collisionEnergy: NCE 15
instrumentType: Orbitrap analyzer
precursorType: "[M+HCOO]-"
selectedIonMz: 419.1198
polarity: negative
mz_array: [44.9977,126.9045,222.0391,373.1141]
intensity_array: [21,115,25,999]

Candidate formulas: C18H19FN4O2S (+0.9 ppm), C11H23ClN4O8 (+3.1 ppm), C17H24ClFN2O2S (-4.0 ppm); 56 CHNOPSFCl formulas within 5 ppm
Top-ranked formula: C18H19FN4O2S
Annotate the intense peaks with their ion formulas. 373.1141 C18H18FN4O2S-
Predicted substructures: amide; benzene ring; pyrazole; thiazole; aryl fluoride
Deduced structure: C(C)c1nn(C)cc1NC(=O)Cn1c(-c2ccc(F)cc2)c(C)sc1=O
